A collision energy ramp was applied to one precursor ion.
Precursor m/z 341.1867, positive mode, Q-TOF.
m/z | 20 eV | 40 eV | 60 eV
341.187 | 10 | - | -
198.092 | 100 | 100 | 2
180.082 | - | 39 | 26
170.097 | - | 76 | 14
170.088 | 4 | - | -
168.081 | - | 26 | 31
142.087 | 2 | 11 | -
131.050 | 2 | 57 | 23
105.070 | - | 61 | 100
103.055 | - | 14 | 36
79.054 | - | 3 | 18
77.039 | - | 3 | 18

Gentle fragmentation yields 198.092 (C13H12NO+) as the main ion, while stronger fragmentation makes 105.070 (C8H9+) the main ion.
- Adduct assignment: [M+H]+
- Which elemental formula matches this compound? C20H24N2O3
- SMILES: O=C(OC)C1CCN(C(=O)c2cccn2CCc2ccccc2)CC1
